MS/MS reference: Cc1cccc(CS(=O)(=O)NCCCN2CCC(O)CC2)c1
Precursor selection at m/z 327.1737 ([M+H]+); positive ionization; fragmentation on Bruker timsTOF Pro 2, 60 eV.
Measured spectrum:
m/z|int|annotation
77.0397|0.20|C6H5+
79.0557|0.20|C6H7+
103.0554|0.17|C8H7+
105.0708|1.00|C8H9+
114.0924|0.08|C6H12NO+
